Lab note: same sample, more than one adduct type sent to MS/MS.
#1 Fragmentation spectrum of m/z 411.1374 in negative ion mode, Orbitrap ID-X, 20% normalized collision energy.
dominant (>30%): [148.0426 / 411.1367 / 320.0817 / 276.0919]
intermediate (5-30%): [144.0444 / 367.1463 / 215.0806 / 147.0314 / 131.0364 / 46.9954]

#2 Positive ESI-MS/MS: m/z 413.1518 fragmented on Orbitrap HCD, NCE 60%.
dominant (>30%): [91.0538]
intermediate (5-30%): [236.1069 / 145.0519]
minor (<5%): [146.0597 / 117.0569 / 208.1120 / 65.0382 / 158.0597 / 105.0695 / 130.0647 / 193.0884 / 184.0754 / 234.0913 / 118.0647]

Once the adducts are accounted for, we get 412.1447 from 411.1374 as [M-H]-; 412.1445 from 413.1518 as [M+H]+.
State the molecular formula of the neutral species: C22H24N2O4S. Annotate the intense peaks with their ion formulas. from the [M+H]+ precursor, 236.1069 C16H14NO+, 146.0597 C9H8NO+, 145.0519 C9H7NO+, 117.0569 C8H7N+, 91.0538 C7H7+. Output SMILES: CSCCC(NC(=O)Cn1ccc2cc(OCc3ccccc3)ccc21)C(=O)O.
